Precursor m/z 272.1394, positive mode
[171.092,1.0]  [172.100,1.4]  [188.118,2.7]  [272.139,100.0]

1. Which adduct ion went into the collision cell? [M+H]+
2. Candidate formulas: C15H17N3O2 (+0.2 ppm), C7H19ClFN7O (-0.9 ppm), C9H23Cl2N5 (-3.4 ppm); 10 CHNOPSFCl formulas within 5 ppm
3. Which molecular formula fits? C15H17N3O2
4. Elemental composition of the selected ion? C15H18N3O2+
5. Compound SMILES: CC(NC(=O)C1(O)CC1)c1ccc(-n2ccnc2)cc1
6. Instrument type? Orbitrap ID-X
7. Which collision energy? 20% (normalized)
